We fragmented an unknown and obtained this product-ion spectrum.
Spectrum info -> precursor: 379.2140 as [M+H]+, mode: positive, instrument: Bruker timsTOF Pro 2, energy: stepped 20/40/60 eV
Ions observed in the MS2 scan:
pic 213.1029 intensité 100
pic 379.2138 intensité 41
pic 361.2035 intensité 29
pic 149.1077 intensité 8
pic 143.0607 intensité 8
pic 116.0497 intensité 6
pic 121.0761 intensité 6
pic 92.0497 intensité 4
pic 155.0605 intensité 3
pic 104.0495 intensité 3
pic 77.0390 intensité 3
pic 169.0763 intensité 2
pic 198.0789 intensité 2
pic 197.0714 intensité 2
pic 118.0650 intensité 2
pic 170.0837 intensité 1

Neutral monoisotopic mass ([M+H]+): 379.2140 - 1.0073 = 378.2067 Da
Tolerance 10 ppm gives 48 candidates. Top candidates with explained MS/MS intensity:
C19H27FN4O3 0.0 ppm, 99%
C20H31N2O3P -1.3 ppm, 99%
C13H28FN8O2P +2.7 ppm, 89%
C22H26N4O2 +3.0 ppm, 100%
C12H24F2N10O2 +4.1 ppm, 88%
Fragment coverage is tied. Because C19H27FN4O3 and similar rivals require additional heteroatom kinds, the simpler C22H26N4O2 is chosen (+3.0 ppm; RDBE 12).
Identify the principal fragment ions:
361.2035 C22H25N4O+, loss of water (H2O)
213.1029 C13H13N2O+, loss of C9H14N2O
149.1077 C9H13N2+, loss of C13H14N2O2
143.0607 C9H7N2+, loss of C13H20N2O2
116.0497 C8H6N+, loss of C14H21N3O2
Candidate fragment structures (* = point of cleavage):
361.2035 *CCCN(Cc1ccccn1)C(=O)c1cc(C(C)C)n(-c2ccccc2)n1
213.1029 *C(=O)c1cc(C(C)C)n(-c2ccccc2)n1
149.1077 *CCCN(*)Cc1ccccn1
143.0607 *c1cc(*)n(-c2ccccc2)n1
The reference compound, n1(-c2ccccc2)nc(C(=O)N(CCCO)Cc2ccccn2)cc1C(C)C, has the formula C22H26N4O2.
